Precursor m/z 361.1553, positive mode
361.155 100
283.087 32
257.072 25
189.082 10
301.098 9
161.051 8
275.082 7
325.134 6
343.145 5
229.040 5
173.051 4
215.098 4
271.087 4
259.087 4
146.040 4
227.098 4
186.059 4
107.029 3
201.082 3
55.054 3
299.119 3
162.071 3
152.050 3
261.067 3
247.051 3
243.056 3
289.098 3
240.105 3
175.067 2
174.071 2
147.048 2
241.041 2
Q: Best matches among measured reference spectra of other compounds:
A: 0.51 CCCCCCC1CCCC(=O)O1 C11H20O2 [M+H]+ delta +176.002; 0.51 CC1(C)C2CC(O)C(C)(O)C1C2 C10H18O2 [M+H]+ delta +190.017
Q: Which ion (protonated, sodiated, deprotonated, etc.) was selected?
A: [M+H]+
Q: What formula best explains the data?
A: C19H21FN2O4
Q: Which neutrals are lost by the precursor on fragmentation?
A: H2O (water) to 343.145, H4O2 (two waters) to 325.134
Q: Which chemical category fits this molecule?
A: Organoheterocyclic compounds > Quinolines and derivatives > Quinoline carboxylic acids
Q: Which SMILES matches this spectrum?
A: CC1CCc2c(N3CCC(O)CC3)c(F)cc3c(=O)c(C(=O)O)cn1c23
Q: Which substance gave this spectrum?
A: nadifloxacin
Q: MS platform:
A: Orbitrap ID-X, MSn scans merged into one pseudo-MS2
Q: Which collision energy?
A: NCE 20/40/60 merged
